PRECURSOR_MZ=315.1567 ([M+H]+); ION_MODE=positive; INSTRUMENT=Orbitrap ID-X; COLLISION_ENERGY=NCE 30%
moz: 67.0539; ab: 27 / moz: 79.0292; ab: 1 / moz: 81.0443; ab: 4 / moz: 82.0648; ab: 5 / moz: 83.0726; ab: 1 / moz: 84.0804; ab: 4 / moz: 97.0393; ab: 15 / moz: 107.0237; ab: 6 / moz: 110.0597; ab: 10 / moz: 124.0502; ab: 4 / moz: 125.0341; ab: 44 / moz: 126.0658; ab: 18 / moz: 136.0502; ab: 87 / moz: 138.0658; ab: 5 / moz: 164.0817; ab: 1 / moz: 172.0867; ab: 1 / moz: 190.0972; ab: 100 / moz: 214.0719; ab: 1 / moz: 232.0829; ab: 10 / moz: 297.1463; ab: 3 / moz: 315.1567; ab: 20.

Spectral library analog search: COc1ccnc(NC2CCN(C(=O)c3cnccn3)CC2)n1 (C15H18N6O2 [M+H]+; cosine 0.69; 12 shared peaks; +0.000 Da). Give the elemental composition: C15H18N6O2. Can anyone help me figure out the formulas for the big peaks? 190.0972 C10H12N3O+; 136.0502 C6H6N3O+; 126.0658 C5H8N3O+; 97.0393 C4H5N2O+; 67.0539 C5H7+. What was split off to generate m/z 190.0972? C5H7N3O. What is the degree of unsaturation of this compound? 10. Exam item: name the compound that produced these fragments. 3-METHOXY-N-[1-(PYRAZINE-2-CARBONYL)PIPERIDIN-4-YL]PYRAZIN-2-AMINE. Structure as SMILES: COc1nccnc1NC1CCN(C(=O)c2cnccn2)CC1.
